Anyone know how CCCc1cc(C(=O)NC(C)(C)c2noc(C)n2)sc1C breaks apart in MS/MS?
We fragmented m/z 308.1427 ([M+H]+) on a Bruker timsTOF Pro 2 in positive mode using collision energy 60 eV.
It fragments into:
77.039 10, 91.055 17, 97.011 9, 110.019 65, 138.014 20, 139.022 12, 167.053 100
Collision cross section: 176.5
